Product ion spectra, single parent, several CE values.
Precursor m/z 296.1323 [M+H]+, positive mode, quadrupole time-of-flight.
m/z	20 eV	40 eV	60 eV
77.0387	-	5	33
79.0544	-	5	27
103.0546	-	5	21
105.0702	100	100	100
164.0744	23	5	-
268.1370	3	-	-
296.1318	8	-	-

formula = C15H21NO3S
smiles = Cc1cccc(CC(=O)N2CCS(=O)(=O)C(C)C2C)c1
